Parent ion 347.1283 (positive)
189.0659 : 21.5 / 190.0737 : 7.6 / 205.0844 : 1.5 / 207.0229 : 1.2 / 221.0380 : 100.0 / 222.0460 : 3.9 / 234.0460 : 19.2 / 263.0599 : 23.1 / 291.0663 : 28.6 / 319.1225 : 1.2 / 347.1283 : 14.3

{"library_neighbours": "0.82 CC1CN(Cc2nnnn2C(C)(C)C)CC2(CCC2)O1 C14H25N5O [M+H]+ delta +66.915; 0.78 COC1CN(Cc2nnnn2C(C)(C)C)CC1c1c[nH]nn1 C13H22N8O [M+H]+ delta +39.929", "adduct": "[M+H]+", "neutral_mass": "346.1212", "candidate_formulas": "C15H18N6O2S (-0.5 ppm), C15H24ClN2O3P (-0.8 ppm), C14H19F5O4 (+1.9 ppm), C12H19FN6O3S (-3.8 ppm), C14H22F4O3S (-4.5 ppm); 41 CHNOPSFCl formulas within 5 ppm", "formula": "C15H18N6O2S", "smiles": "COC(=O)c1cccn2cc(CSc3nnnn3C(C)(C)C)nc12", "name": "methyl 2-{[(1-tert-butyl-1H-1,2,3,4-tetrazol-5-yl)sulfanyl]methyl}imidazo[1,2-a]pyridine-8-carboxylate", "instrument": "Orbitrap ID-X", "collision_energy": "NCE 20%"}
